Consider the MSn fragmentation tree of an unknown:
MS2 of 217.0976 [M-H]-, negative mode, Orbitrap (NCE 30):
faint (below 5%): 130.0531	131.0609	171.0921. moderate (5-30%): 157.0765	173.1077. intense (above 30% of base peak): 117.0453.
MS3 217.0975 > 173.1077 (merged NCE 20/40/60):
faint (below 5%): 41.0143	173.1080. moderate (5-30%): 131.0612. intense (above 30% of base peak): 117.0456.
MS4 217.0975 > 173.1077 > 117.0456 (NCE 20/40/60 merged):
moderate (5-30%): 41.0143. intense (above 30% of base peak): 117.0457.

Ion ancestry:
C12H13N2O2- -(CO2)-> C11H13N2- -(C4H8)-> C7H5N2-
Formula: C12H14N2O2
Smiles: CC(C)C(C(=O)O)n1cnc2ccccc21
